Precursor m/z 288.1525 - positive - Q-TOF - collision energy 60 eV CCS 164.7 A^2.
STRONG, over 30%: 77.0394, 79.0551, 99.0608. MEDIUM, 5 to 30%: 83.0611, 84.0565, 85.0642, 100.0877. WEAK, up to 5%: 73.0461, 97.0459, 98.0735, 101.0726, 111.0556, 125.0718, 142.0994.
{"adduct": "[M+H]+", "neutral_mass": "287.1445", "formula": "C13H19F2N3O2", "groups": "amide", "name": "3,3-difluoro-N-methyl-N-[2-(5-methyl-1,2,4-oxadiazol-3-yl)ethyl]cyclohexane-1-carboxamide", "smiles": "FC1(F)CCCC(C(=O)N(C)CCc2noc(C)n2)C1"}
